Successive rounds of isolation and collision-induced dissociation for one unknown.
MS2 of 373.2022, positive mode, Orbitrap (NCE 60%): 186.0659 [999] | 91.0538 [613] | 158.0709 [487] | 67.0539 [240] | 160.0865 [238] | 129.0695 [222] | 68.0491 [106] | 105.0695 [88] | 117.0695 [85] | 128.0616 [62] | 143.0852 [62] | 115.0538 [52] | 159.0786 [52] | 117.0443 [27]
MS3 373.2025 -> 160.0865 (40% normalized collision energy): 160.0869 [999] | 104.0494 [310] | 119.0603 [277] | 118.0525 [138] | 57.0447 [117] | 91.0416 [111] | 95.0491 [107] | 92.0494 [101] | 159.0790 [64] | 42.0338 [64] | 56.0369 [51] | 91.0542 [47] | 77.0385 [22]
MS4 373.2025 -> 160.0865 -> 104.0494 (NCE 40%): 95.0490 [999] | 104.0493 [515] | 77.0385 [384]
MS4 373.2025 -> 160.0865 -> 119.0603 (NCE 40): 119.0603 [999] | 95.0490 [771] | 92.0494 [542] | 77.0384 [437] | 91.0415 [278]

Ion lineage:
C23H25N4O+ -(C14H15NO)-> C9H10N3+ -(C2H4N2)-> C7H6N+
C23H25N4O+ -(C14H15NO)-> C9H10N3+ -(C2H3N)-> C7H7N2+
1. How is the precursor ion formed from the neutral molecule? [M+H]+
2. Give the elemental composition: C23H24N4O
3. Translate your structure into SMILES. Cc1nc(-c2ccc(C(=O)N3C4CCC3CC(c3ccccc3)C4)cc2)n[nH]1
